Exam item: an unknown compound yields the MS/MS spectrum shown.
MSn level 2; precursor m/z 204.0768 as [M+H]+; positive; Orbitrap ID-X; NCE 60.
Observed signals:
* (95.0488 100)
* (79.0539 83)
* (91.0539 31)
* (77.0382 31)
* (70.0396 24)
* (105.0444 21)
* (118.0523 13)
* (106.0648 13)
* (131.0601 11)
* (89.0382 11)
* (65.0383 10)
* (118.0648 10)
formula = C10H9N3O2
smiles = Cc1cc(-n2cncn2)ccc1C(=O)O
